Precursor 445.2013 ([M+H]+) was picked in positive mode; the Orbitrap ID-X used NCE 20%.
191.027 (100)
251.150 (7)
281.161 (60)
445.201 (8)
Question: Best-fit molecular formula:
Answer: C21H28N6O3S
Question: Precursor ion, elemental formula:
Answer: C21H29N6O3S+
Question: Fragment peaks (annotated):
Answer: 281.161 C13H21N4O3+; 251.150 C12H19N4O2+; 191.027 C9H7N2OS+
Question: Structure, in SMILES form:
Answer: CCn1c(C2CCN(C(=O)c3sc(-n4cccc4)nc3C)CC2)nn(CCOC)c1=O
